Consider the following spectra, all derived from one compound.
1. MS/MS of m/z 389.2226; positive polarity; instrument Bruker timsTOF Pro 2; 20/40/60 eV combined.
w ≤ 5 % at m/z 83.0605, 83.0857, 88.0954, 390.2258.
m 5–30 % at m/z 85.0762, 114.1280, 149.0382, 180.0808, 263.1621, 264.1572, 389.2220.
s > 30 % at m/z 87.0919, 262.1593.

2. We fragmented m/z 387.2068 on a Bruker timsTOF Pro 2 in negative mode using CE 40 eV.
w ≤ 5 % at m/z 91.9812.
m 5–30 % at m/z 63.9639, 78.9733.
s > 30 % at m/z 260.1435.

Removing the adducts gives 388.2153 from 389.2226 as [M+H]+, 388.2141 from 387.2068 as [M-H]-.
Question: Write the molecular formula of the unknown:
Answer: C17H32N4O4S
Question: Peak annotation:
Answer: from the [M+H]+ precursor, 262.1593 C11H24N3O2S+; 149.0382 C4H9N2O2S+; 114.1280 C7H16N+; 87.0919 C4H11N2+; 85.0762 C4H9N2+
Question: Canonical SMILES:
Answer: CN(C1CCCCC1)S(=O)(=O)N1CCN(C(=O)NC2CCOCC2)CC1
